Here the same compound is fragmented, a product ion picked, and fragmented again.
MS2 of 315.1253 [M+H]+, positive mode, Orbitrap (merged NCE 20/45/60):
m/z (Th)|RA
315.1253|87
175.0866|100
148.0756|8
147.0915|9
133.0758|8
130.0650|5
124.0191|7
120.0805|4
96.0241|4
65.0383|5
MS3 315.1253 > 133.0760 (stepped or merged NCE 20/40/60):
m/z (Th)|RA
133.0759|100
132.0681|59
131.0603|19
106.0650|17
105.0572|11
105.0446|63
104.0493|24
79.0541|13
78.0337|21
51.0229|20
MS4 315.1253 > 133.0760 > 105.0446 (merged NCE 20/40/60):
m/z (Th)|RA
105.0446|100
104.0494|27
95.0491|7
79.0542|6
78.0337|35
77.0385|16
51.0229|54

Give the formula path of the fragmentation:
C16H16FN4O2+ -(C8H7FN2O2)-> C8H9N2+ -(C2H4)-> C6H5N2+
1. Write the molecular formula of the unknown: C16H15FN4O2
2. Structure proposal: O=C(NCc1cncc(N2CCCC2=O)c1)c1cncc(F)c1
